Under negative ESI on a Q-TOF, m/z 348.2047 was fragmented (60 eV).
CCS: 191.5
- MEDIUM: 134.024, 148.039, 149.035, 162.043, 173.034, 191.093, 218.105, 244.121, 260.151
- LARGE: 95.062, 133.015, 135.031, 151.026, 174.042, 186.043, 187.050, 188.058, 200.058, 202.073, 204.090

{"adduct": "[M-H]-", "neutral_mass": "349.2114", "candidate_formulas": "C17H27N5O3 (+1.7 ppm), C15H29F2N5S (+2.3 ppm), C11H28N9O2P (+4.6 ppm); 19 CHNOPSFCl formulas within 10 ppm", "formula": "C17H27N5O3", "fragments": "204.090 C9H10N5O-; 202.073 C9H8N5O-; 200.058 C9H6N5O-; 188.058 C8H6N5O-; 174.042 C7H4N5O-; 162.043 C6H4N5O-; 135.031 C5H3N4O-; 133.015 C5HN4O-", "smiles": "COCC1CN(c2nc3c(cnn3C(C)(C)C)c(=O)[nH]2)CC(C)(C)O1"}
